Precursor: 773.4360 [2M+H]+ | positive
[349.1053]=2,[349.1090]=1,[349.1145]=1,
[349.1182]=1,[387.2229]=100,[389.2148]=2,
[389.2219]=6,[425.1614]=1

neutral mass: 386.2140
formula: C21H30N4OS
instrument: Bruker timsTOF Pro 2
collision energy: 20 eV
ccs: 284.5
